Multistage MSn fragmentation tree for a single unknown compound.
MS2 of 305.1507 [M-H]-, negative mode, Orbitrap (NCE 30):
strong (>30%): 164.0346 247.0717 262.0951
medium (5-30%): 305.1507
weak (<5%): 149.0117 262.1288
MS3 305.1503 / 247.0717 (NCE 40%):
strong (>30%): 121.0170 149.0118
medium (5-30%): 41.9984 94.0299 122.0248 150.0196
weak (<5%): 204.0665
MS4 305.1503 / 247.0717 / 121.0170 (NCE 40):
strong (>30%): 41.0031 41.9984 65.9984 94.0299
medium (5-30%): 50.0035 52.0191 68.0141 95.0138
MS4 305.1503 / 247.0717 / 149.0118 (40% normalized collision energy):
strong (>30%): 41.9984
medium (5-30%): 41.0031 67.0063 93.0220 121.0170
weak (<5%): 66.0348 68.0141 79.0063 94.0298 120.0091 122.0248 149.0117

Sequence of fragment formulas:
C16H21N2O4-, minus C4H10 gives C12H11N2O4-
Question: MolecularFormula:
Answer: C16H22N2O4
Question: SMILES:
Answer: COc1cc(NC(=O)C2CCCC(=O)N2)ccc1OC(C)C
